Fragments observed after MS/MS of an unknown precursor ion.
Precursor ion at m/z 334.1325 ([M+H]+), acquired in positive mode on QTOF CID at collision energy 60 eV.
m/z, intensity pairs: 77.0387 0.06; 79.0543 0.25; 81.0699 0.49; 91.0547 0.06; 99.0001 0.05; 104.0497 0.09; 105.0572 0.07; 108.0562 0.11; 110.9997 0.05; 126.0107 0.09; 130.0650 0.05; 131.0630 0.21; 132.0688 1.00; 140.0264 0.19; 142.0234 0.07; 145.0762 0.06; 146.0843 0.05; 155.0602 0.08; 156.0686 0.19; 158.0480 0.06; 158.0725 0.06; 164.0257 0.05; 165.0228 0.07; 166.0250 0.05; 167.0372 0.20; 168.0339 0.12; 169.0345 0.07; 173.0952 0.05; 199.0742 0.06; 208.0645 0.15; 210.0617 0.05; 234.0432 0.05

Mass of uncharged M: 333.1244. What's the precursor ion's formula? C17H21ClN3O2+. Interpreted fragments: 208.0645 C10H11ClN3+, 156.0686 C10H8N2+, 108.0562 C5H6N3+, 81.0699 C6H9+, 79.0543 C6H7+. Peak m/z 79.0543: C6H7+. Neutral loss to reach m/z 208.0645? C7H10O2. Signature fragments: 77.0387 = phenyl. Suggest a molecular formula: C17H20ClN3O2. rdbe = 9. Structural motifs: amide, benzene ring, pyrazole, aryl chloride. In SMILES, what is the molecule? Cc1cc(NC(=O)C2CCC(C)(C)O2)n(-c2ccc(Cl)cc2)n1.
